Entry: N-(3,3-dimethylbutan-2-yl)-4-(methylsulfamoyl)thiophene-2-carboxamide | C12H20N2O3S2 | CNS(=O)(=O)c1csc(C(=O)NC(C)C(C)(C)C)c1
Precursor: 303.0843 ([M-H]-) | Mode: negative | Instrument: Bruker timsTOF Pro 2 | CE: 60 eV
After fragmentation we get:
mass/charge|norm. int. [%]|assignment
63.963|24|O2S-
64.971|100|HO2S-
82.996|22|C4H3S-
91.981|7|CH2NO2S-
96.999|5|
175.985|4|C5H6NO2S2-
